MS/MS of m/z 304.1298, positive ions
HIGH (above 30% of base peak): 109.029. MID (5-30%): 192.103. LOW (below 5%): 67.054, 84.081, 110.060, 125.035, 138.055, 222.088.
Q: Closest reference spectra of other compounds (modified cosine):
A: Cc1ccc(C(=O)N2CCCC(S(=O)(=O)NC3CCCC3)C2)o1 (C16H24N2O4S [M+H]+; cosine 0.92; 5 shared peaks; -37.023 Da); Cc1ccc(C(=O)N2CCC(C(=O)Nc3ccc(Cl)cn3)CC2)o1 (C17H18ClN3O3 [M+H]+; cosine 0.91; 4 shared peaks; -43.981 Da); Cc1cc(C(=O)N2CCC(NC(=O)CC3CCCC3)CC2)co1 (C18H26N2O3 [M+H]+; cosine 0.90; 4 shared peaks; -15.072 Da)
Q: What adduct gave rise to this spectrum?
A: [M+H]+
Q: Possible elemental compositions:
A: C8H14F5N7 (-1.9 ppm), C15H17N3O4 (+2.0 ppm), C9H22ClN3O6 (+9.3 ppm); 37 CHNOPSFCl formulas within 10 ppm
Q: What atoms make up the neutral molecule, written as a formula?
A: C15H17N3O4
Q: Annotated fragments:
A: 222.088 C10H12N3O3+; 192.103 C11H14NO2+; 109.029 C6H5O2+
Q: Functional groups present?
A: carboxylic acid; amide; piperidine; furan; pyrazole
Q: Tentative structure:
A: Cc1ccoc1C(=O)N1CCCC(n2cc(C(=O)O)cn2)C1
Q: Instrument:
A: Bruker timsTOF Pro 2
Q: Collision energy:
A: 40 eV
Q: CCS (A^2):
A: 168.1
